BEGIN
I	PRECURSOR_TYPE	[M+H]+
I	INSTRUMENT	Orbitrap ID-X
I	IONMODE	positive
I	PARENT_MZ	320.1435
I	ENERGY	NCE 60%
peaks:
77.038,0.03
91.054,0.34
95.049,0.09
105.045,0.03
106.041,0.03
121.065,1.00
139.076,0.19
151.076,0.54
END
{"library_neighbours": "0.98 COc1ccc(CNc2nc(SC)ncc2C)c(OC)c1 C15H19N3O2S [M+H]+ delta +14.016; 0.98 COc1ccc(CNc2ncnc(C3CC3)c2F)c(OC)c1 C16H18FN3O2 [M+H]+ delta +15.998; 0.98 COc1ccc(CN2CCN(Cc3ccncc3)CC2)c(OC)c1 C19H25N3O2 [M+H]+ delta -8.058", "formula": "C16H21N3O2S", "smiles": "C(CCNCc1ccc(OC)cc1OC)Sc1ncccn1", "name": "N-(2,4-dimethoxybenzyl)-N-[3-(2-pyrimidinylsulfanyl)propyl]amine"}
